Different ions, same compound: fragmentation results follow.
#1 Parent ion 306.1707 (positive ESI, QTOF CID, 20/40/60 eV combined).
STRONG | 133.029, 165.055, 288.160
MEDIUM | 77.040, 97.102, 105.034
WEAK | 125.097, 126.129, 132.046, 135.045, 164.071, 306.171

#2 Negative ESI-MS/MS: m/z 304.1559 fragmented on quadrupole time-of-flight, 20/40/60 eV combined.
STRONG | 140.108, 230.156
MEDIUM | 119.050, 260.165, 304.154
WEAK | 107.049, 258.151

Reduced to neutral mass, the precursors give 305.1634 from 306.1707 as [M+H]+, 305.1632 from 304.1559 as [M-H]-.
Question: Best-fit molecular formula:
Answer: C17H23NO4
Question: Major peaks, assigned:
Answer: from the [M+H]+ precursor, 288.160 C17H22NO3+, 165.055 C9H9O3+, 133.029 C8H5O2+, 105.034 C7H5O+, 77.040 C6H5+
Question: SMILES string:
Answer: COc1ccc(CNC(=O)C2CCCC(C)C2)cc1C(=O)O
